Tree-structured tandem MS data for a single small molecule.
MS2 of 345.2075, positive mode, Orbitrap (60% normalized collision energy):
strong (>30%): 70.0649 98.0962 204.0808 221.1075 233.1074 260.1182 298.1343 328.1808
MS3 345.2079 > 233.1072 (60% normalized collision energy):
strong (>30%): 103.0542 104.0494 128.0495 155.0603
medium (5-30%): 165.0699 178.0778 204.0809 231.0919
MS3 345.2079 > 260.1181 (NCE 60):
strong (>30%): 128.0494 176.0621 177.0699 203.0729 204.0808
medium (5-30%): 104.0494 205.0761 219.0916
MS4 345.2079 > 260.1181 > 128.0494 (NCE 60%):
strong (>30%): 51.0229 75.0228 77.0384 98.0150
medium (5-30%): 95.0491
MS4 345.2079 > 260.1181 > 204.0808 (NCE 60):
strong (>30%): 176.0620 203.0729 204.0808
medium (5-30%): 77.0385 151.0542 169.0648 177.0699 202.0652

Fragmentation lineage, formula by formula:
C22H25N4+ -(C6H12N2)-> C16H13N2+
C22H25N4+ -(C5H11N)-> C17H14N3+ -(C2H4N2)-> C15H10N+
- Which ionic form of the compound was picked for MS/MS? [M+H]+
- Formula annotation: C22H24N4
- Propose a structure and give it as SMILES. NCC1CCN(c2cnc(-c3ccccc3)c(-c3ccccc3)n2)CC1
- Compound: 1-(5,6-DIPHENYL-2-PYRAZINYL)-4-PIPERIDINEMETHANAMINE
